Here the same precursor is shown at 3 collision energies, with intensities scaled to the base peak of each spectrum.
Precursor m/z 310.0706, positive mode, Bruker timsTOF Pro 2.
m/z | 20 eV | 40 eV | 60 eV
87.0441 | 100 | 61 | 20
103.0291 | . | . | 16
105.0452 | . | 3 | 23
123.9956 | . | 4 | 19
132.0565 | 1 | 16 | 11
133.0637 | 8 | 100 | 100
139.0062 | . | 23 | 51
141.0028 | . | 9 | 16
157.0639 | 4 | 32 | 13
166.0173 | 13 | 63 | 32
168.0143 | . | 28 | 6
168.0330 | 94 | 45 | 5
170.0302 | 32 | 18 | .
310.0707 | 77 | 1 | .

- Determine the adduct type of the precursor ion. [M+H]+
- Major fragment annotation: 123.9956 C6H3ClN+; 87.0441 C4H7O2+
- Which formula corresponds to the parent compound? C12H12ClN5O3
- Deduced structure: O=C(Nc1cc(-n2cnnn2)ccc1Cl)C1COCCO1
- Name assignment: N-[2-chloro-5-(1H-1,2,3,4-tetrazol-1-yl)phenyl]-1,4-dioxane-2-carboxamide
